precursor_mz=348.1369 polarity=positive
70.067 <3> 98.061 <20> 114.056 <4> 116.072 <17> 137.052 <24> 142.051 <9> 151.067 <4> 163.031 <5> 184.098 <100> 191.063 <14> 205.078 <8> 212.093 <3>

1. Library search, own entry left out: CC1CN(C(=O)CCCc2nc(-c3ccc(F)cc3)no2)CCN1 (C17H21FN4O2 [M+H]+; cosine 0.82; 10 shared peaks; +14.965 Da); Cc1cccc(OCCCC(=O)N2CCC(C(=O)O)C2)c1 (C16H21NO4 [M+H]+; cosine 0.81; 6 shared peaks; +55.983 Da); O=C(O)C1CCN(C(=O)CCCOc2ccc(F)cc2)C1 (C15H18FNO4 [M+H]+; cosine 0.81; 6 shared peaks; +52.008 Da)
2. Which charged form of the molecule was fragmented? [M+H]+
3. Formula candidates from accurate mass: C11H20F3N3O6 (-2.3 ppm), C17H18FN3O4 (+4.3 ppm), C12H19ClFN7O2 (+6.8 ppm), C18H19F2N3S (+8.2 ppm), C8H17F4N9S (+9.4 ppm); 73 CHNOPSFCl formulas within 10 ppm
4. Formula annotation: C17H18FN3O4
5. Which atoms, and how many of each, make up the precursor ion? C17H19FN3O4+
6. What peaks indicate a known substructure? 70.067 = pyrrolinium (proline/pyrrolidine immonium)
7. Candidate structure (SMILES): O=C(O)C1CCN(C(=O)CCCc2nc(-c3ccc(F)cc3)no2)C1
8. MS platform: Bruker timsTOF Pro 2
9. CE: 40 eV
